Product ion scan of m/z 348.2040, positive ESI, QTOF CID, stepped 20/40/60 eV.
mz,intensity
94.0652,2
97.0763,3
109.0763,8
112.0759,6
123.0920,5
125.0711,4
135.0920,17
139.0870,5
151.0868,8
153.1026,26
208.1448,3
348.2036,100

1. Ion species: [M+H]+
2. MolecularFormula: C17H25N5O3
3. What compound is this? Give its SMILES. Cc1cc(C)n(CC2CN(Cc3cc(=O)n(C)c(=O)n3C)CCO2)n1
